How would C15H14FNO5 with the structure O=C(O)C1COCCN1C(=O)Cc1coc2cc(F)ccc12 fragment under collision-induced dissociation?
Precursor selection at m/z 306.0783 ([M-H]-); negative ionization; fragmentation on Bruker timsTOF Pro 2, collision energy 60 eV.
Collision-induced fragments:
(147.025 999)
(119.031 851)
(99.024 474)
(149.041 441)
(130.051 182)
(101.039 128)
(73.009 127)
(175.023 67)
(95.031 52)
(148.034 42)
(175.019 24)
Collision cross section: 169.7
